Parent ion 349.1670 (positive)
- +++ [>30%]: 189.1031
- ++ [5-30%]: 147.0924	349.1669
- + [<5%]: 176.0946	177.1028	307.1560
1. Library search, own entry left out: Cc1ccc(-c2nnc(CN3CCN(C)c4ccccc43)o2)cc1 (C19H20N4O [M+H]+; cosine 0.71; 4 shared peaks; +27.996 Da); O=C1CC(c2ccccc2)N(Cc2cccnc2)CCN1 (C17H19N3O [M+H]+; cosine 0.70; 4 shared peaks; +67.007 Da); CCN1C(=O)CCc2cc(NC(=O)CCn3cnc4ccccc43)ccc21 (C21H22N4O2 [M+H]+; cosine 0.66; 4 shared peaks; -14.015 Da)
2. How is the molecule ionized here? [M+H]+
3. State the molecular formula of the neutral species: C20H20N4O2
4. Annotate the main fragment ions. 189.1031 C11H13N2O+; 147.0924 C9H11N2+
5. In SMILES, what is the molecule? c1(CNc2cccc3c2N(C(C)=O)CC3)nc(-c2cccc(C)c2)no1
6. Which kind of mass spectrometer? Bruker timsTOF Pro 2
7. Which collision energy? 20 eV
8. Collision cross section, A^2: 182.2
